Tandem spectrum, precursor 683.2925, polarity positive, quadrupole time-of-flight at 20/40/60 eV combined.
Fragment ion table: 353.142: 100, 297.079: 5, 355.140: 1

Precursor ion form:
[2M+Na]+
Molecular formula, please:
C17H22N4OS
Structure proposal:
CC(C)(C)n1nc(C(=O)Nc2nc(C3CC3)cs2)cc1C1CC1
